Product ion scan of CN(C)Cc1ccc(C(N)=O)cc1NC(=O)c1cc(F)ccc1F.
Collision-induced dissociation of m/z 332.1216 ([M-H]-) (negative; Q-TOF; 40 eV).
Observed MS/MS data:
73.0094 10
93.0146 92
113.0206 100
174.0421 3
175.0897 3
218.0925 2
218.1006 4
287.1179 2
